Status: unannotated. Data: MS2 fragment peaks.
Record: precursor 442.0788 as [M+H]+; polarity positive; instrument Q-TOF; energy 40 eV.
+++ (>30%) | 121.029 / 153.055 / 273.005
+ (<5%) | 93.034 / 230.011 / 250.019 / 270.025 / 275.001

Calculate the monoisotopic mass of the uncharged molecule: 441.0703
Name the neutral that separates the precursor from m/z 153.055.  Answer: C11H7ClF3N3O
What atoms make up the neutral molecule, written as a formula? C19H15ClF3N3O4
Total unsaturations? 12
SMILES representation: COC(=O)c1cc(CNC(=O)c2cnn(-c3cccc(Cl)c3)c2C(F)(F)F)oc1C
